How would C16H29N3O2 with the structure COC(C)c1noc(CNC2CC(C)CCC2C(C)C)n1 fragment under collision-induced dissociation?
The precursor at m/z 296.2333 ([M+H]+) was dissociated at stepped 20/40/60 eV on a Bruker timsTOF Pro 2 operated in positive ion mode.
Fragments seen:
│ Mass │ Relative intensity (%) │ Ion │
│ 69.070 │ 5 │ C5H9+ │
│ 81.070 │ 14 │ C6H9+ │
│ 83.086 │ 25 │ C6H11+ │
│ 95.086 │ 7 │ C7H11+ │
│ 97.102 │ 5 │ C7H13+ │
│ 158.093 │ 4 │ C6H12N3O2+ │
│ 168.175 │ 100 │ C11H22N+ │
│ 238.191 │ 5 │ C13H24N3O+ │
CCS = 174.8
